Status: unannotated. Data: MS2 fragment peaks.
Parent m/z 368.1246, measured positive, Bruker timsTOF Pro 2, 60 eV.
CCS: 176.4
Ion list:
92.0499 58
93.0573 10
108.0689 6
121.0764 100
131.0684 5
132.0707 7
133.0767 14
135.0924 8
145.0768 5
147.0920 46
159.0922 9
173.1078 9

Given [M+H]+, one obtains M = 368.1246 - 1.0073 = 367.1173 Da.
Of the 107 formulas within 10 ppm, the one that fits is C17H19F2N3O2S (+2.0 ppm, RDBE 9).
Assigned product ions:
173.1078 C11H13N2+, loss of C6H7F2NO2S
159.0922 C10H11N2+, loss of C7H9F2NO2S
147.0920 C9H11N2+, loss of C8H9F2NO2S
121.0764 C7H9N2+, loss of C10H11F2NO2S
93.0573 C6H7N+, loss of C11H13F2N2O2S
92.0499 C6H6N+, loss of C11H14F2N2O2S
Fragment-to-structure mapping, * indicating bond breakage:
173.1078 *C1CCN(c2cccc(C)n2)CC1
159.0922 *c1cccc(N2CCC(*)CC2)n1
93.0573 *c1cccc(C)n1
92.0499 *c1cccc(C)n1
What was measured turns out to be C1CC(NS(=O)(=O)c2cccc(F)c2F)CCN1c1cccc(C)n1, i.e. C17H19F2N3O2S.
